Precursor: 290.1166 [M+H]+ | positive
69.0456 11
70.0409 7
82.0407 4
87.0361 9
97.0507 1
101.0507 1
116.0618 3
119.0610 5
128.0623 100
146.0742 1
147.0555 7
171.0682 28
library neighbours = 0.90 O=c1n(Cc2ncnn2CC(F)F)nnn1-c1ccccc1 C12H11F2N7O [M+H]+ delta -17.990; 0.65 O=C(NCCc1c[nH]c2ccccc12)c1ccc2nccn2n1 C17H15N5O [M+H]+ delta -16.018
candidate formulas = C12H12FN7O (+2.0 ppm), C11H16F5NO2 (-2.8 ppm), C12H15N7S (-5.7 ppm), C8H18ClF2N5O2 (-8.3 ppm), C9H16FN7OS (-9.6 ppm); 34 CHNOPSFCl formulas within 10 ppm
formula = C12H12FN7O
fragments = 128.0623 C5H7FN3+, 116.0618 C4H7FN3+, 70.0409 C2H4N3+
name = 1-{[1-(2-fluoroethyl)-1H-1,2,4-triazol-5-yl]methyl}-4-phenyl-4,5-dihydro-1H-1,2,3,4-tetrazol-5-one
smiles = O=c1n(Cc2ncnn2CCF)nnn1-c1ccccc1
instrument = Bruker timsTOF Pro 2
collision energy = 40 eV
ccs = 164.6
